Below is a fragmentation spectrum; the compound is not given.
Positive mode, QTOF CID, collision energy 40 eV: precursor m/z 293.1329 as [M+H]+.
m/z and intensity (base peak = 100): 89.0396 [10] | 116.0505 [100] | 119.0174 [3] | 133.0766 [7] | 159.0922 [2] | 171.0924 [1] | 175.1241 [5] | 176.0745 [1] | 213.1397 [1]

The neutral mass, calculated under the [M+H]+ assumption, is 293.1329 - 1.0073 = 292.1256 Da.
Formula: C15H20N2O2S, +3.7 ppm, RDBE 7 (one of 30 candidates at 10 ppm).
Major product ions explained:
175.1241 C11H15N2+, loss of C4H6O2S
133.0766 C8H9N2+, loss of C7H12O2S
116.0505 C8H6N+, loss of C7H15NO2S
89.0396 C7H5+, loss of C8H16N2O2S
Correct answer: C1CC(N(CCC)Cc2ccccc2C#N)CS1(=O)=O with formula C15H20N2O2S
